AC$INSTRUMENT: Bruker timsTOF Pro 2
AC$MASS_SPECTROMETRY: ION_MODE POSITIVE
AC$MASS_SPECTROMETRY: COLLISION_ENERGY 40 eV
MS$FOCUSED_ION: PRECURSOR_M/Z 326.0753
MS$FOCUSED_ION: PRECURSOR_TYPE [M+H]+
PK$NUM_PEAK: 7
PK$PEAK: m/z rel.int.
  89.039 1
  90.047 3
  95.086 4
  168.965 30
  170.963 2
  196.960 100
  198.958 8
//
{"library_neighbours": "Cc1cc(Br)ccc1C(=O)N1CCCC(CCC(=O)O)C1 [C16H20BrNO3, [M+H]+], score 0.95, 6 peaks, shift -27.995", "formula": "C15H20BrNO2", "fragments": "196.960 C8H6BrO+, 168.965 C7H6Br+, 95.086 C7H11+, 90.047 C7H6+", "groups": "amide, alcohol, benzene ring, pyrrolidine, aryl bromide", "smiles": "c1c(C)cc(C(=O)N2CCCC2CC(C)O)cc1Br"}
